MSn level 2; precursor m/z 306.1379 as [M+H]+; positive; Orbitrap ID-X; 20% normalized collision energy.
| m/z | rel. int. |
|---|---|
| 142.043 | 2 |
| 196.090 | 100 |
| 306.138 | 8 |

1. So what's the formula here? C14H19N5OS
2. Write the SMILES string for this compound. Cc1cnc(OCC2CCCN(c3nc(C)ns3)C2)nc1
